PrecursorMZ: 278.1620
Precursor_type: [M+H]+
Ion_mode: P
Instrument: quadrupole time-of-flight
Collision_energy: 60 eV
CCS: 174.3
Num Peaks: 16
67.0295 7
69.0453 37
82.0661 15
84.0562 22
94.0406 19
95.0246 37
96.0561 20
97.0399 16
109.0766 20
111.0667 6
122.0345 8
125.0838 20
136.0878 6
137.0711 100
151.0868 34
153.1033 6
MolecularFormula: C13H19N5O2. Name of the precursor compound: N-{1-[(5-ethyl-1,2,4-oxadiazol-3-yl)methyl]-1H-pyrazol-4-yl}-2,2-dimethylpropanamide. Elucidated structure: CCc1nc(Cn2cc(NC(=O)C(C)(C)C)cn2)no1.
